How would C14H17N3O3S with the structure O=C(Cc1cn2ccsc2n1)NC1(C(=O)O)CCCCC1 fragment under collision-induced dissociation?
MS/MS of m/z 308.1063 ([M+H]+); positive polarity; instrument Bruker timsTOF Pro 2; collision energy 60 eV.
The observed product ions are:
**+++ > 30 %** 111.001, 137.017
**++ 5–30 %** 98.097
**+ ≤ 5 %** 81.070, 110.006, 165.012
Collision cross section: 171.2
